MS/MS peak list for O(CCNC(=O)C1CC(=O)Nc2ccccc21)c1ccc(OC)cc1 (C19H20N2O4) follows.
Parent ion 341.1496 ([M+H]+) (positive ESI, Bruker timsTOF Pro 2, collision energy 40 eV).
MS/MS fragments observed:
|m/z (Th)|abundance|Annotation|
|:-:|:-:|:-:|
|72.044|0.08|C3H6NO+|
|128.050|0.24|C9H6N+|
|146.061|1.00|C9H8NO+|
Ion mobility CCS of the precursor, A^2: 179.0
